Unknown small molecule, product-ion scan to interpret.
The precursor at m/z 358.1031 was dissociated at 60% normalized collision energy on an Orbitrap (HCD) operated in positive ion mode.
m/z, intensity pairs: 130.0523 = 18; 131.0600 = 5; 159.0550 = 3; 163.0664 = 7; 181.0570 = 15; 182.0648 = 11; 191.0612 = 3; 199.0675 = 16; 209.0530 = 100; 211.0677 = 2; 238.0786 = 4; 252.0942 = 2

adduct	[M+H]+
formula	C15H17F2N3O3S
groups	amide, benzene ring, imidazole
smiles	Cn1c(C(F)F)nc2cc(C(=O)N3CCCS(=O)(=O)CC3)ccc21
